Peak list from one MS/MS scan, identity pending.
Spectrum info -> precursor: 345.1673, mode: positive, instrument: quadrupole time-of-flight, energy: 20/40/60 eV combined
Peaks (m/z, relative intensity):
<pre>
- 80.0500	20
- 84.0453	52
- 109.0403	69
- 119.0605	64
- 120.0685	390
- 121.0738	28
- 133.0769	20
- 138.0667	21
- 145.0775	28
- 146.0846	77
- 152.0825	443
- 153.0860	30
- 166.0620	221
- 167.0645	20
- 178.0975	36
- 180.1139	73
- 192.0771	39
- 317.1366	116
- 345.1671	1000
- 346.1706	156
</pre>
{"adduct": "[M+H]+", "neutral_mass": "344.1597", "fragments": "317.1366 C14H17N6O3+, 166.0620 C7H8N3O2+, 152.0825 C7H10N3O+, 146.0846 C9H10N2+, 120.0685 C7H8N2+", "formula": "C16H20N6O3", "smiles": "CCOc1cc(C)nc(N2CCN(c3ccc([N+](=O)[O-])cn3)CC2)n1"}
